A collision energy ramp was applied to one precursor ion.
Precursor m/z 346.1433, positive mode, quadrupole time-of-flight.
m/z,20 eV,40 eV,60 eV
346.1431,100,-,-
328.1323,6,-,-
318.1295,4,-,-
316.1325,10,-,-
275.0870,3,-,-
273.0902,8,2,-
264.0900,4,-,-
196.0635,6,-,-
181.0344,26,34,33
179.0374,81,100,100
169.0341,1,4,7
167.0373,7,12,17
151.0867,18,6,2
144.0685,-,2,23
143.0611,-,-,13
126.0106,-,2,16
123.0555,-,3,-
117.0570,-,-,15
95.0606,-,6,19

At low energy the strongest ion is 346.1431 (C17H21ClN5O+), but at high energy 179.0374 (C9H8ClN2+) outgrows it.
Adduct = [M+H]+
Fragments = 316.1325 C16H19ClN5+, 179.0374 C9H8ClN2+, 167.0373 C8H8ClN2+, 151.0867 C8H11N2O+, 144.0685 C9H8N2+, 143.0611 C9H7N2+, 117.0570 C8H7N+, 95.0606 C5H7N2+
Formula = C17H20ClN5O
Smiles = Cn1nccc1C1OCCC1NCc1nc2ccc(Cl)cc2n1C
Name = (2S,3S)-N-[(6-chloro-1-methyl-1H-1,3-benzodiazol-2-yl)methyl]-2-(1-methyl-1H-pyrazol-5-yl)oxolan-3-amine
